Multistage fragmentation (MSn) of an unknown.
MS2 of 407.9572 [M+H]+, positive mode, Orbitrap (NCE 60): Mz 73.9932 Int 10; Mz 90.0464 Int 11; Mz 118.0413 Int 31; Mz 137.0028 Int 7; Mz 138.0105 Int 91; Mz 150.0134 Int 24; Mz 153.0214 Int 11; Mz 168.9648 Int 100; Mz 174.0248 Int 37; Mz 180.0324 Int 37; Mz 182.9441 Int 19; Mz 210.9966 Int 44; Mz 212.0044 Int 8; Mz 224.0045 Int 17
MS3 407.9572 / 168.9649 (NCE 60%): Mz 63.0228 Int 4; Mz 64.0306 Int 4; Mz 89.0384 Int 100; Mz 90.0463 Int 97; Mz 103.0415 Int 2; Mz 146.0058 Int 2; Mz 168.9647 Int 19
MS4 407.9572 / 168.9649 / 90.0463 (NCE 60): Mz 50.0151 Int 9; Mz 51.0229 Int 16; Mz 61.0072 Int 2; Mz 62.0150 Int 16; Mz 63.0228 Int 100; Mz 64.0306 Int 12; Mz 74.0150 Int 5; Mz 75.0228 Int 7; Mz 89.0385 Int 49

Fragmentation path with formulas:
C16H12BrClN3OS+, minus C9H6ClN3OS gives C7H6Br+, minus Br gives C7H6+
FORMULA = C16H11BrClN3OS
SMILES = O=C(CSc1n[nH]c(-c2ccccc2Cl)n1)c1ccc(Br)cc1
